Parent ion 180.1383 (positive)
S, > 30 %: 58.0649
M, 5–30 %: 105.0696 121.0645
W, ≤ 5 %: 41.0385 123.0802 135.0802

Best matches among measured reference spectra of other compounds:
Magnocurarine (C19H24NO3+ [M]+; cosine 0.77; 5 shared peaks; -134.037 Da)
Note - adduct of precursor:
[M+H]+
Monoisotopic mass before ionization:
179.1310
Formula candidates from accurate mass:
C11H17NO (+0.1 ppm)
Molecular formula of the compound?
C11H17NO
Calculated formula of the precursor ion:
C11H18NO+
Class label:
Benzenoids / Phenol ethers
Candidate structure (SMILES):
c1ccc(C)c(OCC(C)N)c1C
Name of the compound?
Mexiletine
Instrument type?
Orbitrap ID-X
Collision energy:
30% (normalized)
